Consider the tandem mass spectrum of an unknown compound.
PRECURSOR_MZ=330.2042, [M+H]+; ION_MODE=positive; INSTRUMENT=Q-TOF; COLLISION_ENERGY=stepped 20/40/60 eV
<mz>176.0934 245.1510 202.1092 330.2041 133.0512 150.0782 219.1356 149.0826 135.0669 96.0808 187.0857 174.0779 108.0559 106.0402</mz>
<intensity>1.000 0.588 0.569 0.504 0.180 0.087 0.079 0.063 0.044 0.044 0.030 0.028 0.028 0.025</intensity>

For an [M+H]+ ion, the uncharged species has mass 330.2042 - 1.0073 = 329.1969 Da.
Taking C16H23N7O from the 23 candidates at 10 ppm (+1.6 ppm error, RDBE 9).
Peak-by-peak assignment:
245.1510 C12H17N6+, loss of C4H7NO
202.1092 C10H12N5+, loss of C6H12N2O
176.0934 C8H10N5+, loss of C8H14N2O
150.0782 C6H8N5+, loss of C10H16N2O
133.0512 C6H5N4+, loss of C10H19N3O
Likely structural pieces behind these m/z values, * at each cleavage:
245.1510 *C(C)N1CCN(c2ncnc3c2ncn3C)CC1
202.1092 *CCN(CC*)c1ncnc2c1ncn2C
150.0782 *N(*)c1ncnc2c1ncn2C
133.0512 *c1ncnc2c1ncn2C
The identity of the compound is CC(C(=O)NC1CC1)N1CCN(c2ncnc3c2ncn3C)CC1, formula C16H23N7O.
